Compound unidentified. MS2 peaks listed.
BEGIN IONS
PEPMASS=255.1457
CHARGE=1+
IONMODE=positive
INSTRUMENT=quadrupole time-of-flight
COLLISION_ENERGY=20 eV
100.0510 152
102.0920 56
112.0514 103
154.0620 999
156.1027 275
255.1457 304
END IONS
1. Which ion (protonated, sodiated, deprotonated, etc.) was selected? [M+H]+
2. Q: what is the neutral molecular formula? C11H18N4O3
3. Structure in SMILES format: COC1CCN(C(=O)CCn2ncn(C)c2=O)C1
4. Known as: 1-{3-[(3S)-3-methoxypyrrolidin-1-yl]-3-oxopropyl}-4-methyl-4,5-dihydro-1H-1,2,4-triazol-5-one
